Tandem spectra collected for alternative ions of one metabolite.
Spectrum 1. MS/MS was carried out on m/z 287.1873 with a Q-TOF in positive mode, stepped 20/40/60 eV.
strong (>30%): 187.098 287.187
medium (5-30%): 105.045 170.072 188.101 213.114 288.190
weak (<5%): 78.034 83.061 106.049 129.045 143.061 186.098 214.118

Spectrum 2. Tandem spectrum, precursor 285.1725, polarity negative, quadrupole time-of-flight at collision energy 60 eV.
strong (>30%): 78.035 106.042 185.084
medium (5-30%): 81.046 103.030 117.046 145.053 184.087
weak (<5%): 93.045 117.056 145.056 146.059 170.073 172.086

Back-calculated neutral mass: 286.1800 from 287.1873 as [M+H]+, 286.1798 from 285.1725 as [M-H]-.
Q: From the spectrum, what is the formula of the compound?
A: C16H22N4O
Q: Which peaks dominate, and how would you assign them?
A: from the [M-H]- precursor, 185.084 C10H9N4-; 184.087 C11H10N3-; 170.073 C10H8N3-; 106.042 C5H4N3-; 78.035 C5H4N-
Q: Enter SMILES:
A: C(O)C(CC(C)C)Nc1cc(C)nc(-c2ccncc2)n1
